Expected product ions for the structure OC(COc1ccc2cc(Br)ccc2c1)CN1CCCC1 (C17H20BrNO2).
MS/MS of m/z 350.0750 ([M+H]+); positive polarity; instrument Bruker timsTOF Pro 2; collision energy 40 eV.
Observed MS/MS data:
mass/charge Relative ion
350.0752 42 C17H21BrNO2+
260.9910 26 C13H10BrO+
234.9751 30 C11H8BrO+
182.0730 134 C13H10O+
181.0658 60 C13H9O+
156.0573 55 C11H8O+
128.1076 333 C7H14NO+
128.0628 61 C10H8+
112.1125 113 C7H14N+
110.0967 400 C7H12N+
96.0810 82 C6H10N+
84.0809 999 C5H10N+
70.0653 110 C4H8N+
CCS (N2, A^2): 179.9
